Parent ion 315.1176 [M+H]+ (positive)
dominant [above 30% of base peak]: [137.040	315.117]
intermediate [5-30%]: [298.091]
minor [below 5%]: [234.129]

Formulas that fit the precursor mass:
C14H19FN2O3S (+0.9 ppm), C16H23ClO2S (-1.3 ppm), C9H20ClFN6OS (+3.6 ppm); 52 CHNOPSFCl formulas within 10 ppm
Neutral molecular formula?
C14H19FN2O3S
Note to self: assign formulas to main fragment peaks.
298.091 C14H17FNO3S+, 234.129 C14H17FNO+, 137.040 C8H6FO+
Rings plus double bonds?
6
functional_groups:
amide; sulfonamide; benzene ring; piperidine; aryl fluoride
Structure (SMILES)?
Cc1ccc(F)c(C(=O)N2CCCC(CS(N)(=O)=O)C2)c1
MS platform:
Bruker timsTOF Pro 2
Energy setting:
20 eV
Collision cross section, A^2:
166.0
